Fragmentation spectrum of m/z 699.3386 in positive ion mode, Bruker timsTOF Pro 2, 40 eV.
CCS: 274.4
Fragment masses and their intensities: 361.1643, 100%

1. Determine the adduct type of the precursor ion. [2M+Na]+
2. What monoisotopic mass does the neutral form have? 338.1743
3. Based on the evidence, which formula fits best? C19H22N4O2
4. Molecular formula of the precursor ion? C38H44N8NaO4+
5. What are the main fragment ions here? 361.1643 C19H22N4NaO2+
